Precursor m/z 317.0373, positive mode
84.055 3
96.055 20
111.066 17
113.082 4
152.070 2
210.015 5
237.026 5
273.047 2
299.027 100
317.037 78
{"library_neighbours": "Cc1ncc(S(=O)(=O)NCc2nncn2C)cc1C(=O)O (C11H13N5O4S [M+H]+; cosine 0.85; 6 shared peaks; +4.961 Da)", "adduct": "[M+H]+", "neutral_mass": "316.0300", "formula": "C10H12N4O4S2", "precursor_ion": "C10H13N4O4S2+", "smiles": "Cc1csc(C(=O)O)c1S(=O)(=O)NCc1nncn1C", "instrument": "Orbitrap ID-X", "collision_energy": "NCE 20%"}
